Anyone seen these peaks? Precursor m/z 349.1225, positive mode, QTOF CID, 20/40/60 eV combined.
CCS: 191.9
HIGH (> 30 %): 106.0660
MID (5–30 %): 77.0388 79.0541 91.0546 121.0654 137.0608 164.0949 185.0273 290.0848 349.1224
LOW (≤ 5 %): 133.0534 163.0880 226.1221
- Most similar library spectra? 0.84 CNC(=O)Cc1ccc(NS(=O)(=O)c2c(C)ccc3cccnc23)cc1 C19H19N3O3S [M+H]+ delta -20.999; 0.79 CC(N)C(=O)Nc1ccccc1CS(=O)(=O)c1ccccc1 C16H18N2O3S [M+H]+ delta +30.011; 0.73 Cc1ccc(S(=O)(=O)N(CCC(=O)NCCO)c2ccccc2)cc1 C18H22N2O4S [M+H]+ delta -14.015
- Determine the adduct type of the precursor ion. [M+H]+
- Neutral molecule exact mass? 348.1144
- Composition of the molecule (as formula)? C17H20N2O4S
- What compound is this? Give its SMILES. CNC(=O)Cc1ccc(NS(=O)(=O)c2ccc(OC)cc2C)cc1
